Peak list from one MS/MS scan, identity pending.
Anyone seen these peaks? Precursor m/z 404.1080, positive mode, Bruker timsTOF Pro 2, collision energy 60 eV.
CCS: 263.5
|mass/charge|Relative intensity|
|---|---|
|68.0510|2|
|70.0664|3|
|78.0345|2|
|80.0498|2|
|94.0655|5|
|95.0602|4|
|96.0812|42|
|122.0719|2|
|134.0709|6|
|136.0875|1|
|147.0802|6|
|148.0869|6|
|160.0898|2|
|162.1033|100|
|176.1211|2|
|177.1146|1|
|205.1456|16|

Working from [M+H]+: M = 404.1080 - 1.0073 = 403.1007 Da.
Allowing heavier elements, C18H22BrN5O fits at -0.1 ppm (RDBE 10).
Major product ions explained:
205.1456 C11H17N4+, loss of C7H6BrNO
162.1033 C9H12N3+, loss of C9H11BrN2O
148.0869 C8H10N3+, loss of C10H13BrN2O
134.0709 C7H8N3+, loss of C11H15BrN2O
96.0812 C6H10N+, loss of C12H13BrN4O
Substructures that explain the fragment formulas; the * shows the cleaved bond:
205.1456 *CN1CCC(c2n[nH]c(C3CC3)n2)CC1
96.0812 *CN1CCC(*)CC1
Annotation: O=C(CN1CCC(c2n[nH]c(C3CC3)n2)CC1)Nc1ccc(Br)cc1, C18H22BrN5O
